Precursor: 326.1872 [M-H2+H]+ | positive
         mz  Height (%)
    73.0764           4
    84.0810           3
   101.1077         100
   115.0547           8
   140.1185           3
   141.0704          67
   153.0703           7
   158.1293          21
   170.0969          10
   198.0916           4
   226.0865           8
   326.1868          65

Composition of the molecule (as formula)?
C19H25N3O2
Fragment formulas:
198.0916 C13H12NO+; 170.0969 C12H12N+; 141.0704 C11H9+; 115.0547 C9H7+; 101.1077 C5H13N2+
Diagnostic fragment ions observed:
84.0810 = tetrahydropyridinium (piperidine type)
Which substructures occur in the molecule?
amide; aniline nitrogen; benzene ring; piperidine; furan
Deduced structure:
Cc1c(NC2CCN(C(=O)c3ccoc3)CC2)cccc1N(C)C
Instrument:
Bruker timsTOF Pro 2
Energy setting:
20/40/60 eV combined
CCS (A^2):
170.3
